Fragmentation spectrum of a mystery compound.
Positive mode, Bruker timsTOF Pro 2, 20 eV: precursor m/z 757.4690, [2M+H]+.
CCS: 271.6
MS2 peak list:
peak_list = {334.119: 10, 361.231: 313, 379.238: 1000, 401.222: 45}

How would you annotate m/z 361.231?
C24H29N2O+
Which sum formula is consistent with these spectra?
C24H30N2O2
Which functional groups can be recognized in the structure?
alcohol, urea, benzene ring, piperidine
Best-matching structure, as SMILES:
C(=O)(NCC(Cc1ccccc1)c1ccccc1)N1CCC(O)(C2CC2)CC1
Proper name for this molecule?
4-cyclopropyl-N-(2,3-diphenylpropyl)-4-hydroxypiperidine-1-carboxamide
